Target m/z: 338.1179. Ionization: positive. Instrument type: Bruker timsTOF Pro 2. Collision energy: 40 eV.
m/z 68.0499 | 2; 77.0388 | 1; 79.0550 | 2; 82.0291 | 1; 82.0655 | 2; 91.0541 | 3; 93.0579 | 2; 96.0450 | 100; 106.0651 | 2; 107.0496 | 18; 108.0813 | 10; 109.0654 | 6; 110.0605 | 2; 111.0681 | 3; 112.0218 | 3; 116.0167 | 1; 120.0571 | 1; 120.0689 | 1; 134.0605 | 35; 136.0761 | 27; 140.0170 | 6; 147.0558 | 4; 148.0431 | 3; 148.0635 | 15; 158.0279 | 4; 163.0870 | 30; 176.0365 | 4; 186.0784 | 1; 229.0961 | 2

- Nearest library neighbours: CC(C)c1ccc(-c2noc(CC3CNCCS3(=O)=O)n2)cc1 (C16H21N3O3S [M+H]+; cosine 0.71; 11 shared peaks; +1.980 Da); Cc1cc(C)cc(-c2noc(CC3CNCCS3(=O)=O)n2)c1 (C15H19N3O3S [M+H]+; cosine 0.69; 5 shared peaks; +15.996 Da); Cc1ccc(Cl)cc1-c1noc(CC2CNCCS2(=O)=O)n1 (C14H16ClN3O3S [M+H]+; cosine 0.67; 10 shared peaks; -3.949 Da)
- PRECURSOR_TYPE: [M+H]+
- Formula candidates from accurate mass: C16H15N7S (-1.0 ppm), C15H19N3O4S (+3.0 ppm), C10H19F4N3O3S (+6.8 ppm), C10H23ClF2N3O3P (-8.1 ppm); 69 CHNOPSFCl formulas within 10 ppm
- Based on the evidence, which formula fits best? C15H19N3O4S
- Loss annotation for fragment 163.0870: C6H9NO3S
- Predicted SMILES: COc1cc(C)ccc1-c1noc(CC2CNCCS2(=O)=O)n1
